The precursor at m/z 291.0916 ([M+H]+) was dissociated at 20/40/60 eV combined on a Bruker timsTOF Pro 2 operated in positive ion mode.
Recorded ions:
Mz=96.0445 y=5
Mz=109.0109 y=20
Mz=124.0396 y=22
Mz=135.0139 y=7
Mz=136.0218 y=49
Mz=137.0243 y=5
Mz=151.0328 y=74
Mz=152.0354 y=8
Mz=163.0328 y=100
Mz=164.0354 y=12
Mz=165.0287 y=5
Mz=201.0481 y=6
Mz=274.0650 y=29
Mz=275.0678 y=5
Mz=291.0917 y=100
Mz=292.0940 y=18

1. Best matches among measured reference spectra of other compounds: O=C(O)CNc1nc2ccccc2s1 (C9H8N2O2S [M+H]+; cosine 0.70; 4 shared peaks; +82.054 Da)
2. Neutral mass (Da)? 290.0837
3. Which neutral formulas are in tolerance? C13H14N4O2S (+2.0 ppm), C10H12F6N2O (-3.6 ppm), C15H15ClN2O2 (+7.3 ppm), C7H14ClF3N6O (-9.1 ppm); 48 CHNOPSFCl formulas within 10 ppm
4. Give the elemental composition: C13H14N4O2S
5. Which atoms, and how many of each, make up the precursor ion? C13H15N4O2S+
6. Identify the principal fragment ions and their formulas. 274.0650 C13H12N3O2S+; 163.0328 C8H7N2S+; 151.0328 C7H7N2S+; 136.0218 C7H6NS+; 124.0396 C6H6NO2+
7. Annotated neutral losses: H3N (ammonia) to 274.0650
8. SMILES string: NC(=O)C1CN(c2nc3ccccc3s2)CC1C(N)=O
